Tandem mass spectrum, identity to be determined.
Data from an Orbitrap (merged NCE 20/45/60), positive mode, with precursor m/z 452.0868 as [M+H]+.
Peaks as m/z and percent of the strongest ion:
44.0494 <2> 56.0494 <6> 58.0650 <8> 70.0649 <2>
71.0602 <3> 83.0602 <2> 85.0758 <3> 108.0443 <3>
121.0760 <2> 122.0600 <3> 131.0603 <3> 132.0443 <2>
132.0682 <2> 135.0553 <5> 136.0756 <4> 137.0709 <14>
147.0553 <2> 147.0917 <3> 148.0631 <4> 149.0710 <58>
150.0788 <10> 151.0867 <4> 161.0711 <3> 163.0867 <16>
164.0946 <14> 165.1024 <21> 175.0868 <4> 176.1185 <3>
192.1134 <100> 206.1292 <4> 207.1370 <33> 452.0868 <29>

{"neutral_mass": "451.0791", "precursor_ion": "C20H23ClN3O3S2+", "fragments": "192.1134 C10H14N3O+; 165.1024 C9H13N2O+; 163.0867 C9H11N2O+; 149.0710 C8H9N2O+; 137.0709 C7H9N2O+; 135.0553 C7H7N2O+; 58.0650 C3H8N+; 56.0494 C3H6N+", "formula": "C20H22ClN3O3S2", "rdbe": "11", "class": "Piperazines", "groups": "methoxy, secondary amine, aniline nitrogen, sulfonamide, benzene ring, piperazine, thiophene", "smiles": "COc1ccc(NS(=O)(=O)c2sc3ccc(Cl)cc3c2C)cc1N1CCNCC1"}
